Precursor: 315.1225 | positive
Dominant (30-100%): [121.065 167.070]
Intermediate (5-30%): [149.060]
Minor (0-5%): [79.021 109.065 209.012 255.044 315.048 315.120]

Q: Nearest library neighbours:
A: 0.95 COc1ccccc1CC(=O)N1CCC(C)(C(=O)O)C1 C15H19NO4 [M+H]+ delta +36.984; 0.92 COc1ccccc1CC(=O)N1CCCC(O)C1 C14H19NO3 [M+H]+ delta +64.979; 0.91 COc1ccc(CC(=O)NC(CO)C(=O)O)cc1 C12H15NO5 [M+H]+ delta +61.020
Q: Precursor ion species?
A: [M+H]+
Q: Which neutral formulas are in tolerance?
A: C12H11FN10 (0.0 ppm), C18H18O5 (-0.6 ppm), C10H22N2O7S (+1.4 ppm), C10H20ClFN4O4 (-1.6 ppm), C13H27ClO2S2 (+3.6 ppm); 28 CHNOPSFCl formulas within 5 ppm
Q: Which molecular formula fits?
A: C18H18O5
Q: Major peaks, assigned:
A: 167.070 C9H11O3+; 149.060 C9H9O2+; 121.065 C8H9O+
Q: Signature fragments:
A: 121.065 = methoxybenzyl
Q: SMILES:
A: COc1ccc(CC(=O)OCC(=O)c2ccc(OC)cc2)cc1
Q: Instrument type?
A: Orbitrap ID-X
Q: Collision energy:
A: NCE 15%
